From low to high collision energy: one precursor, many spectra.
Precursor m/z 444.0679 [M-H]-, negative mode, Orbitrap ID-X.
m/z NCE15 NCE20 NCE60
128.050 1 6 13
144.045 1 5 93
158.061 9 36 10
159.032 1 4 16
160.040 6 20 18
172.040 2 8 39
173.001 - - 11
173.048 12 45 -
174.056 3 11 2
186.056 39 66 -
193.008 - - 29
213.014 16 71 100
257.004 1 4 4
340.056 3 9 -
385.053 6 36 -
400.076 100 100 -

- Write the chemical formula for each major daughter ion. 213.014 C8H3F6-; 193.008 C8H2F5-; 186.056 C11H8NO2-; 174.056 C10H8NO2-; 173.048 C10H7NO2-; 173.001 C8HF4-; 172.040 C10H6NO2-; 160.040 C9H6NO2-
- From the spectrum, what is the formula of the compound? C20H13F6NO4
- Identify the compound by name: PROTAC ERRalpha ligand 2
- Structure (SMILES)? FC(F)(F)c1ccc(COc2ccc(C=C(C#N)C(=O)O)cc2OC)c(C(F)(F)F)c1
